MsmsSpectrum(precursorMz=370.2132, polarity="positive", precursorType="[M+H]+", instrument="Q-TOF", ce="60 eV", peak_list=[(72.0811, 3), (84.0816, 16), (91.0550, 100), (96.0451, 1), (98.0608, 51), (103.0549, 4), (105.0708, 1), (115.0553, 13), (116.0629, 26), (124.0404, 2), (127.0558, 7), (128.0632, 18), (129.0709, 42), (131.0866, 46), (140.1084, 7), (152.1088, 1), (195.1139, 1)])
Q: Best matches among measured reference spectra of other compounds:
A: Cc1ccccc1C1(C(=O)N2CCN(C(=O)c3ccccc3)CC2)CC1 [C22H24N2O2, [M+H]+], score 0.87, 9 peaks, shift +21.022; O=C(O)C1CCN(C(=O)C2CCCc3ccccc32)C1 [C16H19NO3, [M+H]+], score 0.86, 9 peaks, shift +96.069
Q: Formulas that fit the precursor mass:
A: C21H27N3O3 (+1.8 ppm), C11H25F2N9O3 (+2.9 ppm), C17H31F3NO2P (+4.0 ppm); 46 CHNOPSFCl formulas within 10 ppm
Q: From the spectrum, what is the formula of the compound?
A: C21H27N3O3
Q: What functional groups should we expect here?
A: amide, benzene ring, pyrrolidine
Q: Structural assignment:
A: O=C(C(=O)N1CCC(C(=O)N2CCCC2)C1)N1CC(Cc2ccccc2)C1
